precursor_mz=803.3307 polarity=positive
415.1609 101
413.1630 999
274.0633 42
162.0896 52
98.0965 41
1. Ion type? [2M+Na]+
2. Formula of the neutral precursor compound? C19H26N4O3S
3. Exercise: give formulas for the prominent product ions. 162.0896 C8H13NNaO+; 98.0965 C6H12N+
4. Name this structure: N-(1-{5-[4-methyl-2-(oxan-3-yl)-1,3-thiazol-5-yl]-1,2,4-oxadiazol-3-yl}cyclohexyl)acetamide
5. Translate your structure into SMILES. CC(=O)NC1(c2noc(-c3sc(C4CCCOC4)nc3C)n2)CCCCC1
6. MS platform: Bruker timsTOF Pro 2
7. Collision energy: 60 eV
8. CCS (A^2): 272.9
